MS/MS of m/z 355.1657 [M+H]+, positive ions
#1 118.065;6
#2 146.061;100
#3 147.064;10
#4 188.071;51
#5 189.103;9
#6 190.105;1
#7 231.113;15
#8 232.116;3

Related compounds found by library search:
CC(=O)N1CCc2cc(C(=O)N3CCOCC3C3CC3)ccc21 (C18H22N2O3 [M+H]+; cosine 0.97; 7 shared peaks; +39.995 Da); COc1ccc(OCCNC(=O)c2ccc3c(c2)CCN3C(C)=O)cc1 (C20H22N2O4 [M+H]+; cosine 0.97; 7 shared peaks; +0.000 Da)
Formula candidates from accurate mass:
C20H22N2O4 (+1.3 ppm), C17H23FN2O5 (-1.9 ppm), C10H20F2N8O4 (+2.4 ppm), C15H22F4N2O3 (+5.0 ppm), C13H19FN8O3 (+5.7 ppm); 66 CHNOPSFCl formulas within 10 ppm
What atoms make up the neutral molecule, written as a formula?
C20H22N2O4
Which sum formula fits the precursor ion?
C20H23N2O4+
Suggested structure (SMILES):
COc1ccccc1OCCNC(=O)c1ccc2c(c1)CCN2C(C)=O
Which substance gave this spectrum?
1-acetyl-N-[2-(2-methoxyphenoxy)ethyl]-2,3-dihydro-1H-indole-5-carboxamide
Instrument:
Bruker timsTOF Pro 2
Collision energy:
40 eV
Collision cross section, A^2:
189.3
